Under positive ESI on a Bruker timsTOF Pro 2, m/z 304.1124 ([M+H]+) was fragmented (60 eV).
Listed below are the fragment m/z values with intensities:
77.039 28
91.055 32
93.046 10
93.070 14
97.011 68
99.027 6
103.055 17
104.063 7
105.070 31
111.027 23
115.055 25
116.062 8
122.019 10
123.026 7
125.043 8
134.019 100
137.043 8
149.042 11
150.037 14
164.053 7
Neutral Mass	303.1041
Precursor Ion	C15H18N3O2S+
Formula	C15H17N3O2S
Rdbe	9
Groups	amide; thiophene
Smiles	Cc1ccc(C(=O)NCC2(C)OCCc3sccc32)nn1
